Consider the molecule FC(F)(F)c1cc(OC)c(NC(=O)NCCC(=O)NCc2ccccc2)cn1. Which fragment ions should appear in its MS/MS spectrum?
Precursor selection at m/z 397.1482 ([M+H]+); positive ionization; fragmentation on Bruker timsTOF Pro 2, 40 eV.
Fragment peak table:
(219.0383,1000) [C8H6F3N2O2+] | (91.0550,556) | (193.0589,369) [C7H8F3N2O+] | (199.0320,192) | (173.0537,90) | (178.0356,35) [C6H5F3N2O+] | (108.0821,30) | (162.0918,28) [C10H12NO+]
